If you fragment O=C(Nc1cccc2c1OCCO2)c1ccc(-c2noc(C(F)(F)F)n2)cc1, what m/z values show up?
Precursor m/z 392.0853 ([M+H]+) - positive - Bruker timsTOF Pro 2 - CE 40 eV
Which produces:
# intense (over 30%)
241.023
# moderate (5 to 30%)
144.033,213.027
# faint (up to 5%)
90.034,163.031,193.022
CCS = 190.3
